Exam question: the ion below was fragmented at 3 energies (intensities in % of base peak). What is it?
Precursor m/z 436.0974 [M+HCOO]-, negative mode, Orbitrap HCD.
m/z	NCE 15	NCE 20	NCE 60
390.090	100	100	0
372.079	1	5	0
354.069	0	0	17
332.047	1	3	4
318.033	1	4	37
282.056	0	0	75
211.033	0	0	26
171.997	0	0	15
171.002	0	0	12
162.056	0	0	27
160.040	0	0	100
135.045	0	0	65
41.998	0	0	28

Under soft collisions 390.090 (C20H18ClFNO4-) leads; under hard collisions 160.040 (C9H6NO2-) leads.
Fragment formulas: 390.090 C20H18ClFNO4-; 354.069 C20H14ClFNO2-; 171.997 C7H4ClFNO-; 171.002 C8H5ClFO-; 162.056 C9H8NO2-; 160.040 C9H6NO2-; 135.045 C8H7O2-; 41.998 CNO-
Predicted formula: C20H19ClFNO4
What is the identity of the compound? Tonabersat
What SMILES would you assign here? CC(=O)c1ccc2c(c1)C(NC(=O)c1ccc(F)c(Cl)c1)C(O)C(C)(C)O2
